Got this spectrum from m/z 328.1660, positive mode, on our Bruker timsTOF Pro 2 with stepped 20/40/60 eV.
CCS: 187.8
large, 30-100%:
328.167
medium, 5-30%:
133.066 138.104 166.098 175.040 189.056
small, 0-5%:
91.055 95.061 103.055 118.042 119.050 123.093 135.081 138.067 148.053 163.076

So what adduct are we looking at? [M+H]+
What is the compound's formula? C18H21N3O3
Please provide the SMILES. CCn1nc(C)c(NC(=O)c2oc3c(OC)cccc3c2C)c1C
